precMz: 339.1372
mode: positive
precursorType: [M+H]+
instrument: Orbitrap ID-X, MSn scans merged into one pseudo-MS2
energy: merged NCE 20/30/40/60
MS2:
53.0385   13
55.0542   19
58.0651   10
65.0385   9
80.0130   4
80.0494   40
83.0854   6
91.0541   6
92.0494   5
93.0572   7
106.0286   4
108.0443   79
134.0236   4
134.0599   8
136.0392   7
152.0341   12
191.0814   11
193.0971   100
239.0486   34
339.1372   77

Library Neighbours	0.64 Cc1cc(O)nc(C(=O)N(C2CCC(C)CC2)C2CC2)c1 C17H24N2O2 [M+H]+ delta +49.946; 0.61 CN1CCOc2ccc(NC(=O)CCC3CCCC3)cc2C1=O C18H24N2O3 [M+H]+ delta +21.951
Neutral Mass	338.1300
Candidate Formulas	C16H22N2O4S (-0.3 ppm), C8H22Cl2F2N8 (-3.9 ppm), C16H25ClF2OS (+4.9 ppm); 35 CHNOPSFCl formulas within 5 ppm
Formula	C16H22N2O4S
Smiles	CN1CCOc2ccc(NS(=O)(=O)C3CCCCC3)cc2C1=O
